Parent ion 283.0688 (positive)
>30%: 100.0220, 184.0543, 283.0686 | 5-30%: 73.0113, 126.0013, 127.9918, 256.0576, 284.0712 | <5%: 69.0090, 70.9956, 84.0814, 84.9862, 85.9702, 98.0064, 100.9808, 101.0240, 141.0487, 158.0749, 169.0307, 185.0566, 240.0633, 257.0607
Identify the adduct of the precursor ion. [M+H]+. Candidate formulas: C11H6N8O2 (+0.5 ppm), C18H12ClF (+1.3 ppm), C11H14N4OS2 (+2.2 ppm), C12H14ClF3O2 (-6.8 ppm); 45 CHNOPSFCl formulas within 10 ppm. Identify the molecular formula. C11H14N4OS2. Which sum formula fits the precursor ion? C11H15N4OS2+. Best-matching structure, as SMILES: Cc1ncsc1C(=O)Nc1nnc(C(C)(C)C)s1. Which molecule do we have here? N-(5-tert-butyl-1,3,4-thiadiazol-2-yl)-4-methyl-1,3-thiazole-5-carboxamide. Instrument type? Bruker timsTOF Pro 2. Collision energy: 20/40/60 eV combined. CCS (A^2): 168.3.
